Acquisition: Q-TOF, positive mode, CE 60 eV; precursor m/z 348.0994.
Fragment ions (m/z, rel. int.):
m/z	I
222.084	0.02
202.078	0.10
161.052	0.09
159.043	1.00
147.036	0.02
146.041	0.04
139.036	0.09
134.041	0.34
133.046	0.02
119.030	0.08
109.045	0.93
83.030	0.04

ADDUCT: [M+H]+
FORMULA: C14H16F3N3O2S
GROUPS: benzene ring, trifluoromethyl
SMILES: c1(CS(=O)(=O)c2nnc(C)n2CCC)ccccc1C(F)(F)F
NAME: 3-methyl-4-propyl-5-{[2-(trifluoromethyl)phenyl]methanesulfonyl}-4H-1,2,4-triazole
